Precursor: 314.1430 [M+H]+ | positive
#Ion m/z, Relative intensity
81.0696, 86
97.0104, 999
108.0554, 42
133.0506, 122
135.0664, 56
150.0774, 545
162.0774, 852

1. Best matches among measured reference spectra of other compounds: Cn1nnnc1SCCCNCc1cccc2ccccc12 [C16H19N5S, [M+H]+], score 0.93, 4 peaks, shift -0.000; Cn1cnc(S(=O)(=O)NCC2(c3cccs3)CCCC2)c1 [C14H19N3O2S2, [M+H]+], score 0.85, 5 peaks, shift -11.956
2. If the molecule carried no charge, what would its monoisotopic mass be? 313.1361
3. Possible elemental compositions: C16H19N5S (-1.3 ppm), C10H18F3N5O3 (-1.4 ppm), C11H22F2N3O3P (-3.1 ppm), C11H23NO9 (-5.0 ppm); 16 CHNOPSFCl formulas within 5 ppm
4. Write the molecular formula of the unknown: C16H19N5S
5. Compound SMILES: Cn1cnc2c(NCC3(c4ccsc4)CCCC3)ncnc21
6. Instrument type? Orbitrap ID-X
7. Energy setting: NCE 60%
